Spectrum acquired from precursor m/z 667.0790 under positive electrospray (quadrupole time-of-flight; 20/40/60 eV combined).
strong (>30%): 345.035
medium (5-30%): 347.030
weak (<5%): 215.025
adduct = [2M+Na]+
formula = C14H14N2O3S2
smiles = C=CCn1c(SC2CC(C)OC2=O)nc2ccsc2c1=O
name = 2-[(5-methyl-2-oxooxolan-3-yl)sulfanyl]-3-(prop-2-en-1-yl)-3H,4H-thieno[3,2-d]pyrimidin-4-one
